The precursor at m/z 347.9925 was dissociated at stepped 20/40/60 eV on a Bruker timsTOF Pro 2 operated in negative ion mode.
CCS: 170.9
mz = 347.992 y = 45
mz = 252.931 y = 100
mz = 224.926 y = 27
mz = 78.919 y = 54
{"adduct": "[M-H]-", "formula": "C13H12BrN5S", "precursor_ion": "C13H11BrN5S-", "fragments": "252.931 C8H4BrN3S-, 78.919 Br-", "smiles": "c1(-c2ccccc2Br)nnc(SCc2nccn2C)[nH]1"}
